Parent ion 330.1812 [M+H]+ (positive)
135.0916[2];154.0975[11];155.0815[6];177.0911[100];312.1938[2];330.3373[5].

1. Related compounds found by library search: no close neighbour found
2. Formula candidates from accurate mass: C18H23N3O3 (-0.1 ppm), C9H25FN7O3P (-0.4 ppm), C11H23N9OS (-2.1 ppm), C12H29Cl2N5O (-3.0 ppm); 17 CHNOPSFCl formulas within 5 ppm
3. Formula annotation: C18H23N3O3
4. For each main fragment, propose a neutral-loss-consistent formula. 177.0911 C11H13O2+; 154.0975 C7H12N3O+
5. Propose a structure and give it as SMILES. COc1cc2c(cc1OC)C(NC(=O)c1cc(C(C)C)[nH]n1)CC2
6. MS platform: Orbitrap ID-X
7. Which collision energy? NCE 20
